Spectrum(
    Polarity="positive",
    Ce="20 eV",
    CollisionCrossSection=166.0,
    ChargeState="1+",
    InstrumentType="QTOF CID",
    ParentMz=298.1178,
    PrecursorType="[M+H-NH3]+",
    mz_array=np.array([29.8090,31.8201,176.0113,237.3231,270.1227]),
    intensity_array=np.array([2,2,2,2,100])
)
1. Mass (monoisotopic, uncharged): 314.1379
2. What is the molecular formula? C16H18N4O3
3. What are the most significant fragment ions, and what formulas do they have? 270.1227 C15H16N3O2+
4. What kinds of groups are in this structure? amide, methoxy, benzene ring, pyrrolidine, pyrimidine
5. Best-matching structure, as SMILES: COC1CC(C(N)=O)N(c2nccc(Oc3ccccc3)n2)C1
6. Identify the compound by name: (2S,4S)-4-methoxy-1-(4-phenoxypyrimidin-2-yl)pyrrolidine-2-carboxamide
